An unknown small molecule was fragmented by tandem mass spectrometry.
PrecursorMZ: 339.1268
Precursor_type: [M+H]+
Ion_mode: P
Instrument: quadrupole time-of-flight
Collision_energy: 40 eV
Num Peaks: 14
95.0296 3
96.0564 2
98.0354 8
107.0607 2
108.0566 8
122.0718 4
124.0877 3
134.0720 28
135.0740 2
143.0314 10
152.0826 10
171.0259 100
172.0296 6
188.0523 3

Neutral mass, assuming [M+H]+: 339.1268 - 1.0073 = 338.1195 Da.
formula_candidates=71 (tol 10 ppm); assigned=C15H16F2N4O3; error=+1.4 ppm; rdbe=9
Fragment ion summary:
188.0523 C8H8F2NO2+, loss of C7H9N3O
171.0259 C8H5F2O2+, loss of C7H12N4O
143.0314 C7H5F2O+, loss of C8H12N4O2
122.0718 C6H8N3+, loss of C9H9F2NO3
98.0354 C3H4N3O+, loss of C12H13F2NO2
Fragments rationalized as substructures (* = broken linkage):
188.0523 *NC(=O)c1c(F)ccc(OC)c1F
171.0259 *C(=O)c1c(F)ccc(OC)c1F
143.0314 *c1c(F)ccc(OC)c1F
98.0354 *OC(*)c1ncn[nH]1
Verdict: COc1ccc(F)c(C(=O)NCC2CCC(c3ncn[nH]3)O2)c1F (formula C15H16F2N4O3).
